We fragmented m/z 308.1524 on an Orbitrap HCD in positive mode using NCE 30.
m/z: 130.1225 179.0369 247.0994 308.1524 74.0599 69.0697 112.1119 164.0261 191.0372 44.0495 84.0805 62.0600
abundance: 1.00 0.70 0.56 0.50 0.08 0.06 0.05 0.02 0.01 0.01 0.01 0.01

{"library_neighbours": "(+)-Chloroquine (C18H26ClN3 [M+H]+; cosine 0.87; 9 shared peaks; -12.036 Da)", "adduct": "[M+H]+", "candidate_formulas": "C16H22ClN3O (-0.1 ppm), C11H19F2N5O3 (-1.5 ppm), C12H23FN3O3P (-3.2 ppm), C14H26FNOS2 (+3.7 ppm); 11 CHNOPSFCl formulas within 5 ppm", "formula": "C16H22ClN3O", "rdbe": "7", "smiles": "CC(CCCNCCO)Nc1ccnc2cc(Cl)ccc12", "name": "Cletoquine"}
